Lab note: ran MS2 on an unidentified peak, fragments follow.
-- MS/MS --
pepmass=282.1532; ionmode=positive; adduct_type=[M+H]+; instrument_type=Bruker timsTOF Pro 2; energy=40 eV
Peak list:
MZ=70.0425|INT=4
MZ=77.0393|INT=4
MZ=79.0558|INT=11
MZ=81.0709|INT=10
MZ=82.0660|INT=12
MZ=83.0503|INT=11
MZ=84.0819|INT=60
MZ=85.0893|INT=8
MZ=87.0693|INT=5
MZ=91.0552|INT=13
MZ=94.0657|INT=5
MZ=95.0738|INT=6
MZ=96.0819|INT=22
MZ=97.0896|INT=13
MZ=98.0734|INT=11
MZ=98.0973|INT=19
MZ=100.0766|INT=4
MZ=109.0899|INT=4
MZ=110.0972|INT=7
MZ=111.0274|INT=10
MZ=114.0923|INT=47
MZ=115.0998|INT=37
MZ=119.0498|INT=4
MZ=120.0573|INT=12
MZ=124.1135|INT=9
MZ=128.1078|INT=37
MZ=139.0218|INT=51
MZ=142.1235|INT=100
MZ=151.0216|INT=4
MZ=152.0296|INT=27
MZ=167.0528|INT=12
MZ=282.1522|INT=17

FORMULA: C15H23NO2S
GROUPS: alcohol; tertiary amine; thioether; benzene ring; piperidine
SMILES: c1cc(OCCN2CCC(CO)CC2)ccc1SC
NAME: (1-{2-[4-(methylsulfanyl)phenoxy]ethyl}piperidin-4-yl)methanol
